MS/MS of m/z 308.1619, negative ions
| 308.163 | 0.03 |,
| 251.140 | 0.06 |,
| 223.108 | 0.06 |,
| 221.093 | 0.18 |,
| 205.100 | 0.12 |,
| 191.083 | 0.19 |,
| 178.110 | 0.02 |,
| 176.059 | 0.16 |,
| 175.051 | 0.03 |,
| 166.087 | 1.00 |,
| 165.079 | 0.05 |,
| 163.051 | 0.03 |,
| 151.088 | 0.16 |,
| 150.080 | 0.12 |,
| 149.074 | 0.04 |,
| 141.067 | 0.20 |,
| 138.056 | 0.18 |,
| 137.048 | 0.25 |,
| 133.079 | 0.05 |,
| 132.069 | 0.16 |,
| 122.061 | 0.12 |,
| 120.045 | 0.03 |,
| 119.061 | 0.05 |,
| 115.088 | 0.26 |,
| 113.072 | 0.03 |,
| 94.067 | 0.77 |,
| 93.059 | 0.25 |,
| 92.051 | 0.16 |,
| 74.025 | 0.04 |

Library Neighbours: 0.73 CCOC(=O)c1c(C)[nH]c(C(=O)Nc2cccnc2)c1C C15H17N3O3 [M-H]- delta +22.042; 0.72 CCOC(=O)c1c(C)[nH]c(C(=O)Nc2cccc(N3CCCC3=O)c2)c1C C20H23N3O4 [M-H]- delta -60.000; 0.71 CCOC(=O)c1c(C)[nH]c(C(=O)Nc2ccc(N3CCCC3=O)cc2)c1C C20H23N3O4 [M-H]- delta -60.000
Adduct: [M-H]-
Formula: C15H23N3O4
Fragments: 166.087 C9H12NO2-, 137.048 C7H7NO2-, 115.088 C5H11N2O-, 94.067 C6H8N-, 93.059 C6H7N-
Smiles: CCCNC(=O)CNC(=O)c1[nH]c(C)c(C(=O)OCC)c1C
Instrument: Bruker timsTOF Pro 2
Collision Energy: 40 eV
Ccs: 179.5
